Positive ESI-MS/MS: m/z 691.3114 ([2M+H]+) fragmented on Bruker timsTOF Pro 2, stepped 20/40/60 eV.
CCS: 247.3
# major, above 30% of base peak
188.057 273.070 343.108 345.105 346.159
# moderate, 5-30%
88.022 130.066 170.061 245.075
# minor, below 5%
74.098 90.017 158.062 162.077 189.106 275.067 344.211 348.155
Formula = C18H23N3O2S
Smiles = CC(C)N(C)C(=O)C1CSCN1C(=O)Cc1c[nH]c2ccccc12
